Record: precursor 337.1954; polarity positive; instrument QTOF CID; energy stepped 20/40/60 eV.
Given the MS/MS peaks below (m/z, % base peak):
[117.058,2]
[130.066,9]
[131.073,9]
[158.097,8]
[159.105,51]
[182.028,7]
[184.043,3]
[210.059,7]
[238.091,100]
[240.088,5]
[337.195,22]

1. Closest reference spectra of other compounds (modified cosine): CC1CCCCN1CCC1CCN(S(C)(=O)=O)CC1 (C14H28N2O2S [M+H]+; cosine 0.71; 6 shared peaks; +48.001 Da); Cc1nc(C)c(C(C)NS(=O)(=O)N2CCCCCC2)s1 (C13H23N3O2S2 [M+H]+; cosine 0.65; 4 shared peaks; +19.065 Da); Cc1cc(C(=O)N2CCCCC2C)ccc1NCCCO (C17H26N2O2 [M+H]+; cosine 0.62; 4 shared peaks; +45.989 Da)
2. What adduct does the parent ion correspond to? [M+H]+
3. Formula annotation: C18H28N2O2S
4. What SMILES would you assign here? CS(=O)(=O)c1ccc(N2CCCC(N3CCCCCC3)C2)cc1
